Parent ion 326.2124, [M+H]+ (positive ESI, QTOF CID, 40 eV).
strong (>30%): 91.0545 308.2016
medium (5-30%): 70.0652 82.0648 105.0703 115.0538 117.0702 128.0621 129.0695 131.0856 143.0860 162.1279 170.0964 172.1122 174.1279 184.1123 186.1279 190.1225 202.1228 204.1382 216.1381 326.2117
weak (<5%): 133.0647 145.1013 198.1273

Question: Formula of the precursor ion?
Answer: C21H28NO2+
Question: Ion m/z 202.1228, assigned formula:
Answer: C13H16NO+
Question: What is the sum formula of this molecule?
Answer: C21H27NO2
Question: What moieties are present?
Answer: alcohol, tertiary amine, benzene ring, piperidine
Question: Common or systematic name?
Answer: 1-{4-[2-(hydroxymethyl)phenyl]piperidin-1-yl}-3-phenylpropan-2-ol
Question: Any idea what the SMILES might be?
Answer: OCc1ccccc1C1CCN(CC(O)Cc2ccccc2)CC1
